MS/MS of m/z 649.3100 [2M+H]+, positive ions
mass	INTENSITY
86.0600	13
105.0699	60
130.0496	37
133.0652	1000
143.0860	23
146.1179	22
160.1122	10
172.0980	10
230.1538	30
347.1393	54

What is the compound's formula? C16H24N2O3S
Top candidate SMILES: Cc1ccc(C(=O)N2CCCCC2CNS(C)(=O)=O)c(C)c1
Instrument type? Bruker timsTOF Pro 2
Collision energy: 60 eV
CCS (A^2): 244.7
